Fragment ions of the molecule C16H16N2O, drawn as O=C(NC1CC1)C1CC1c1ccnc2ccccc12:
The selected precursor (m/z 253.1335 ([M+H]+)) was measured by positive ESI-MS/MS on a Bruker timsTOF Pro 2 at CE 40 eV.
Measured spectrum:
[196.076,18] [170.097,10] [168.081,100] [167.073,50] [166.065,2] [154.065,22] [143.074,3]
Ion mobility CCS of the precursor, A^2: 163.9
